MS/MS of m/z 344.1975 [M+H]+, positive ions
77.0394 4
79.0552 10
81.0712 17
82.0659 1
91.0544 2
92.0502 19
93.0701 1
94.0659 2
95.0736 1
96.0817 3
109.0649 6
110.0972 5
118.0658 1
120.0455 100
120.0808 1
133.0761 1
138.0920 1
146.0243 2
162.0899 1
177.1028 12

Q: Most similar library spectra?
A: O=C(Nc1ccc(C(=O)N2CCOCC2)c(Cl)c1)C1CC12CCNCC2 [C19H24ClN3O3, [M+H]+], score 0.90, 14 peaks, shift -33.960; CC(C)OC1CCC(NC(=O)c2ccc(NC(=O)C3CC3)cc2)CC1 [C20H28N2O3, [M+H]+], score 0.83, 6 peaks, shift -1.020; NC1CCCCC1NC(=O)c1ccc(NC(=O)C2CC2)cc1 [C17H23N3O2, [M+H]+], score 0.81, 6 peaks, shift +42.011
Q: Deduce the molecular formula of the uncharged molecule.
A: C19H25N3O3
Q: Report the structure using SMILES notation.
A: c1cc(C(=O)N2CCOCC2)ccc1NC(=O)C1CC12CCNCC2
Q: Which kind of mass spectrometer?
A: Bruker timsTOF Pro 2
Q: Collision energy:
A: 60 eV
Q: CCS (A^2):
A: 183.1
